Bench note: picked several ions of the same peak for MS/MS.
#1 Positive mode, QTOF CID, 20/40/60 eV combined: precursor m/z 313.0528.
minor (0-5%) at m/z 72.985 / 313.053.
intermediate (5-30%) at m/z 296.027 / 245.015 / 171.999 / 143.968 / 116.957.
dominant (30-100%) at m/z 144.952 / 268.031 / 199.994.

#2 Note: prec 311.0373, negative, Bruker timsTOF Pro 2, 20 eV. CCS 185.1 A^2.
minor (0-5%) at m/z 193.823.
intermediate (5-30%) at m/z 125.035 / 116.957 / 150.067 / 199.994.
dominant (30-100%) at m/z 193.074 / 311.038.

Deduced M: 312.0455 from 313.0528 as [M+H]+; 312.0446 from 311.0373 as [M-H]-.
Empirical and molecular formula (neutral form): C12H13ClN4O2S
Assign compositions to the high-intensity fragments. from the [M+H]+ precursor, 296.027 C12H11ClN3O2S+; 268.031 C11H11ClN3OS+; 245.015 C9H10ClN2O2S+; 199.994 C8H7ClNOS+; 144.952 C5H2ClOS+
Structure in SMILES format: CC(Cn1cccn1)(NC(=O)c1cscc1Cl)C(N)=O
